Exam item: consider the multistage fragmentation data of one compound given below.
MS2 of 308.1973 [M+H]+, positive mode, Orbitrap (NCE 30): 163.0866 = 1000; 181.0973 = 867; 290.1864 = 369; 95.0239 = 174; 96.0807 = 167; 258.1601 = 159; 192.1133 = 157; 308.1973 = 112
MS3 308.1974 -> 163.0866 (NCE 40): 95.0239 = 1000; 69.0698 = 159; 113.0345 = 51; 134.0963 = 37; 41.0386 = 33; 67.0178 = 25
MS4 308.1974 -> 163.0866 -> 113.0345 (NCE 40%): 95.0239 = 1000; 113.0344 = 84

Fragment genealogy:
C16H26N3O3+ -(C7H15NO2)-> C9H11N2O+
Question: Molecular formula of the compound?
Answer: C16H25N3O3
Question: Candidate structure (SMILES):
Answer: COCC1(O)CCN(C(=O)c2ccn(C3CCCC3)n2)CC1
